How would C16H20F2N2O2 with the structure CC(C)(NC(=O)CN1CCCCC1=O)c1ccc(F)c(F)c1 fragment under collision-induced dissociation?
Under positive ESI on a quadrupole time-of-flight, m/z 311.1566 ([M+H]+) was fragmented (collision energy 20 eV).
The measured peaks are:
'112.0764','20'(C6H10NO+)  '127.0365','4'  '140.0712','100'(C7H10NO2+)  '155.0674','42'(C9H9F2+)  '157.0980','5'(C7H13N2O2+)
